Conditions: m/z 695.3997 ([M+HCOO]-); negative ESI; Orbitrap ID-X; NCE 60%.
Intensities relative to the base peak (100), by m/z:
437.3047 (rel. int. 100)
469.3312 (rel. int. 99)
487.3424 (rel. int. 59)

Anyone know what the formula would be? C36H58O10. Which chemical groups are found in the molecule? ester; alcohol; glycoside. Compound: Pedunculoside. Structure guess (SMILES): CC1CCC2(C(=O)OC3OC(CO)C(O)C(O)C3O)CCC3(C)C(=CCC4C5(C)CCC(O)C(C)(CO)C5CCC43C)C2C1(C)O. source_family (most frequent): Aquifoliaceae.
